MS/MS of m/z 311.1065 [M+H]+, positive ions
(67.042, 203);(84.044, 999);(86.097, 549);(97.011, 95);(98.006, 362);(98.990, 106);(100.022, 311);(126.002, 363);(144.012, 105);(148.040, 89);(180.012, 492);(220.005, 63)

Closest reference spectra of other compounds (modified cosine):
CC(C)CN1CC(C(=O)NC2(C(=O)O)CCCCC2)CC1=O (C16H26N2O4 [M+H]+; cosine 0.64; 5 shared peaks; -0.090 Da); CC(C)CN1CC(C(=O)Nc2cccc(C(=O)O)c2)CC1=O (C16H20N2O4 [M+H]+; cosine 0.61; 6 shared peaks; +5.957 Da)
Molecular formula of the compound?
C14H18N2O4S
Annotated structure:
CC(C)CN1CC(C(=O)Nc2cc(C(=O)O)cs2)CC1=O
MS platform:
Bruker timsTOF Pro 2
CE:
60 eV
Collision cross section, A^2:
177.8
